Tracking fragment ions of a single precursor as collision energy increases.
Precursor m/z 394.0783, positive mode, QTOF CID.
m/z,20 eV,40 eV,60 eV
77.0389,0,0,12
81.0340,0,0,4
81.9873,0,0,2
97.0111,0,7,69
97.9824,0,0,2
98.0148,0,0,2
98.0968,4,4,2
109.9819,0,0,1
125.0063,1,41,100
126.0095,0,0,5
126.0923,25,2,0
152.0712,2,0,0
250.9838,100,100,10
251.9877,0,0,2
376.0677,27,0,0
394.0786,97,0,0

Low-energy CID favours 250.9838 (C11H7O3S2+), whereas high-energy CID favours 125.0063 (C6H5OS+).
What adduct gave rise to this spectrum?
[M+H]+
Proposed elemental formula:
C18H19NO5S2
What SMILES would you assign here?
CC1C(C(=O)O)CCCN1C(=O)c1ccc(S(=O)(=O)c2ccccc2)s1
